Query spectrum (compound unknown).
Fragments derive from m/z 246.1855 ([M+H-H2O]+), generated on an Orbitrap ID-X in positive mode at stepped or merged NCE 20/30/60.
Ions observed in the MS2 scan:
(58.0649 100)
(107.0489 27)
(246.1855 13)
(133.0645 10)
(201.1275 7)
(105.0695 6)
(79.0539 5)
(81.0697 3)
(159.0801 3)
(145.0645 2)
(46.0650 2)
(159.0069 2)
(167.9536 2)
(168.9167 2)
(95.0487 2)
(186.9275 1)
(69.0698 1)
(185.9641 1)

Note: [M+H-H2O]+ assumed; M = 246.1855 + 17.0033 = 263.1888 Da.
4 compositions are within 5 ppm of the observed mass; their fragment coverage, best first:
C16H25NO2 +1.0 ppm, 95%
C13H26FNO3 -3.4 ppm, 61%
C16H25NO2 explains the most fragment signal, so it is taken as the formula (+1.0 ppm, 5 rings plus double bonds).
The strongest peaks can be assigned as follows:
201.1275 C14H17O+, loss of dimethylamine or ethylamine (C2H7N)
133.0645 C9H9O+, loss of C7H15N
107.0489 C7H7O+, loss of C9H17N
105.0695 C8H9+, loss of C8H15NO
81.0697 C6H9+, loss of C10H15NO
79.0539 C6H7+, loss of C10H17NO
58.0649 C3H8N+, loss of C13H16O; dimethyliminium
Bond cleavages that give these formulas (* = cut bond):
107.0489 *C(*)c1ccc(O)cc1
81.0697 *C1(*)CCCCC1
58.0649 *CN(C)C
What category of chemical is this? Organic oxygen compounds > Organooxygen compounds > Alcohols and polyols
The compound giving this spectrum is Desvenlafaxine, C16H25NO2, SMILES CN(C)CC(c1ccc(O)cc1)C1(O)CCCCC1.
